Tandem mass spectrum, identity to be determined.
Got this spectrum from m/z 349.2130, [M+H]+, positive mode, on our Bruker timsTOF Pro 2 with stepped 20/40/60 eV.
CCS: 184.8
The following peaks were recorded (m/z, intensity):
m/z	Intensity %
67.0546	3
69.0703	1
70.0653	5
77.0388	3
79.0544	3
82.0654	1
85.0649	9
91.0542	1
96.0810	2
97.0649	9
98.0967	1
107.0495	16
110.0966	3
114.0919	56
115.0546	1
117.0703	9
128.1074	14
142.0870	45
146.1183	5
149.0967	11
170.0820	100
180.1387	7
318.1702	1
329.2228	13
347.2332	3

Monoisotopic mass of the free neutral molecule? 348.2049. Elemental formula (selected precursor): C19H29N2O4+. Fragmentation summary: 170.0820 C8H12NO3+; 149.0967 C10H13O+; 142.0870 C7H12NO2+; 128.1074 C7H14NO+; 114.0919 C6H12NO+; 107.0495 C7H7O+; 97.0649 C6H9O+; 85.0649 C5H9O+. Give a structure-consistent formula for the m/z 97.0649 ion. C6H9O+. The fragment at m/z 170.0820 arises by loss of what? C11H17NO. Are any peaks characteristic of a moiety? 77.0388 = phenyl. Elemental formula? C19H28N2O4. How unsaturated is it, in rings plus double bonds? 7. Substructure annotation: amide; lactam; alcohol; benzene ring. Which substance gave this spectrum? 2-(3-hydroxy-2-oxoazepan-1-yl)-N-methyl-N-{[3-(propan-2-yloxy)phenyl]methyl}acetamide. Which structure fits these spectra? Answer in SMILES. CC(C)Oc1cccc(CN(C)C(=O)CN2CCCCC(O)C2=O)c1.
